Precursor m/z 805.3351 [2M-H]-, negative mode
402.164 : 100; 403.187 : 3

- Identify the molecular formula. C21H23F2N3O3
- Report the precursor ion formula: C42H45F4N6O6-
- Instrument: Bruker timsTOF Pro 2
- CE: 20 eV
- CCS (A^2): 268.9
